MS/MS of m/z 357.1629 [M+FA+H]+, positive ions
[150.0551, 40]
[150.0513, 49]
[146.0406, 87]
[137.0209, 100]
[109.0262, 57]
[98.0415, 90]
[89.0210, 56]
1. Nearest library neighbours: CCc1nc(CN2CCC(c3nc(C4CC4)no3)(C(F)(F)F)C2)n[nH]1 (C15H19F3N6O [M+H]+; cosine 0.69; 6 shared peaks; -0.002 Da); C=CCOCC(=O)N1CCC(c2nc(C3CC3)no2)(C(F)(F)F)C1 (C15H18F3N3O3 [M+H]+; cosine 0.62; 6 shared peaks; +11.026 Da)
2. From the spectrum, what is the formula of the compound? C16H20F2N2O2
3. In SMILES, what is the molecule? O=C(NC1CCCc2c(F)cc(F)cc21)NC1CCCC1O
4. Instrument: Bruker timsTOF Pro 2
5. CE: 60 eV
6. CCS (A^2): 179.6
